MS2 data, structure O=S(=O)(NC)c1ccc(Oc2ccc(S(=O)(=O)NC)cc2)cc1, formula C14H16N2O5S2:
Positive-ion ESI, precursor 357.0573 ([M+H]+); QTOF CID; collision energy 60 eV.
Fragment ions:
115.055 <16>; 128.062 <8>; 139.055 <98> (C11H7+); 140.062 <33> (C11H8+); 141.070 <8> (C11H9+); 167.049 <6> (C12H7O+); 168.057 <100> (C12H8O+); 170.098 <7>
Ion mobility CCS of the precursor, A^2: 193.3
